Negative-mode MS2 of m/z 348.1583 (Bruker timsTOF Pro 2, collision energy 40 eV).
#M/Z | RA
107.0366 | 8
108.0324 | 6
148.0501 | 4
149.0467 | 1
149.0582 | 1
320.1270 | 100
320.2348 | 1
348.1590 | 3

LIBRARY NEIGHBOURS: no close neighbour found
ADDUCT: [M-H]-
NEUTRAL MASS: 349.1651
FORMULA: C18H19N7O
RDBE: 13
GROUPS: amide; benzene ring
SMILES: Cc1nc(C(=O)N2Cc3ccccc3C3(CCC3)C2)nn1-c1nnc[nH]1
